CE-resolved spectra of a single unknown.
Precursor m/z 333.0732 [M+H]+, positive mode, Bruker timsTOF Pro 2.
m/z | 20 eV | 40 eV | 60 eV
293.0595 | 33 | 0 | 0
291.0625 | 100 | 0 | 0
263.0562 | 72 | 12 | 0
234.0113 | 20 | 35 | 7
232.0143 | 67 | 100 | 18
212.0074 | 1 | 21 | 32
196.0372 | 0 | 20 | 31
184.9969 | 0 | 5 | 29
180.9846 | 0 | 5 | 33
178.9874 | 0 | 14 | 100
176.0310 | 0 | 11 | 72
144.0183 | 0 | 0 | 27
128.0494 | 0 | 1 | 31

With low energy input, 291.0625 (C11H11ClF3N4+) is the prominent product ion; with high energy input, 178.9874 (C7H3ClF3+) is.
1. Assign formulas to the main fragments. 291.0625 C11H11ClF3N4+, 178.9874 C7H3ClF3+
2. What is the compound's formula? C13H12ClF3N4O
3. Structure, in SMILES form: CC(=O)N(C)Cc1cn(-c2cc(C(F)(F)F)ccc2Cl)nn1
